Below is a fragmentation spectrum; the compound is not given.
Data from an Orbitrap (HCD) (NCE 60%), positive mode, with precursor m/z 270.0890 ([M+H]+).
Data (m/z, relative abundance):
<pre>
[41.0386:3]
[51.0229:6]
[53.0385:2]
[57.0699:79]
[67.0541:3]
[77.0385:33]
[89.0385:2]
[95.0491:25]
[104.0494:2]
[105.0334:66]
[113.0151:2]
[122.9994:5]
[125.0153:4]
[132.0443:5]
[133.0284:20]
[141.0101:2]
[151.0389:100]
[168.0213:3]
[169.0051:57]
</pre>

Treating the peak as [M+H]+ leaves a neutral of 270.0890 - 1.0073 = 269.0817 Da.
Formula: C13H16ClNO3, -0.5 ppm, RDBE 6 (one of 13 candidates at 5 ppm).
With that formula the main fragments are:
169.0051 C8H6ClO2+, loss of C5H11NO
133.0284 C8H5O2+, loss of C5H12ClNO
132.0443 C8H6NO+, loss of C5H11ClO2
122.9994 C7H4Cl+, loss of C6H13NO3
105.0334 C7H5O+, loss of C6H12ClNO2; benzoyl
95.0491 C6H7O+, loss of C7H10ClNO2
77.0385 C6H5+, loss of C7H12ClNO3; phenyl
57.0699 C4H9+, loss of C9H8ClNO3; butyl cation
51.0229 C4H3+, loss of C9H14ClNO3
Assigned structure CC(C)(C)C(=O)NCc1ccc(Cl)c(C(=O)O)c1; molecular formula C13H16ClNO3.
